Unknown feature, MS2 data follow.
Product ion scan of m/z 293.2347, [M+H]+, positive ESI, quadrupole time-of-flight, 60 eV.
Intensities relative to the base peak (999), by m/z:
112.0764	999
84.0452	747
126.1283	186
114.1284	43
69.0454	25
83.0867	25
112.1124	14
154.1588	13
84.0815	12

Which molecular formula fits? C16H28N4O. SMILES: C1(C)CC(C)CN(CCCNC(=O)CCn2cccn2)C1.
